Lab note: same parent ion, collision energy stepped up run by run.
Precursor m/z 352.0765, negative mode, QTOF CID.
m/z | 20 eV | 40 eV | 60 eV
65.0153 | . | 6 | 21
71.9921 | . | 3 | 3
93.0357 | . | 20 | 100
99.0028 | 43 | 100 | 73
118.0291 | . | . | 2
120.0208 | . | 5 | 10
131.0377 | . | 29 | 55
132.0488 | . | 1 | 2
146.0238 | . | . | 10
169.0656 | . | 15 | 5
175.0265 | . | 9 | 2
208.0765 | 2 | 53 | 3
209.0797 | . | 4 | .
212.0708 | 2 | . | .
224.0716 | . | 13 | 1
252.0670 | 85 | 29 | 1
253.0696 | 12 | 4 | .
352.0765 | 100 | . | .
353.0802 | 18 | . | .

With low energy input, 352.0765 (C18H14N3O3S-) is the prominent product ion; with high energy input, 93.0357 (C6H5O-) is.
Adduct	[M-H]-
Fragments	252.0670 C15H10NO3-, 224.0716 C14H10NO2-, 208.0765 C14H10NO-, 169.0656 C12H9O-, 146.0238 C8H4NO2-, 131.0377 C8H5NO-, 99.0028 C3H3N2S-, 93.0357 C6H5O-
Formula	C18H15N3O3S
Smiles	O=C(CNC(=O)c1ccc(Oc2ccccc2)cc1)Nc1nccs1
